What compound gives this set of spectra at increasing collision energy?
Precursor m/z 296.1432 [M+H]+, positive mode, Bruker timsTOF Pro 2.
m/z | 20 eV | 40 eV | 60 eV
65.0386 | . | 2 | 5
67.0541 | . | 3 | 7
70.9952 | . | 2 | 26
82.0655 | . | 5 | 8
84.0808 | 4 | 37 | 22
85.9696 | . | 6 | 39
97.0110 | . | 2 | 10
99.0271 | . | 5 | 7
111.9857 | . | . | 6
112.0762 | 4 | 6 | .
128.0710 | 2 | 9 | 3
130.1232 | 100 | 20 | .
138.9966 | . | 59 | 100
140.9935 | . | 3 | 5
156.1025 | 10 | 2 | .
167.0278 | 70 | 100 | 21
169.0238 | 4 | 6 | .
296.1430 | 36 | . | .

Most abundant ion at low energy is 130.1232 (C7H16NO+); at high energy it is 138.9966 (C5H3N2OS+).
FRAGMENTS: 167.0278 C7H7N2OS+; 138.9966 C5H3N2OS+; 130.1232 C7H16NO+; 84.0808 C5H10N+
FORMULA: C14H21N3O2S
SMILES: CCOCC1CCN(C(=O)Nc2nc(C3CC3)cs2)C1
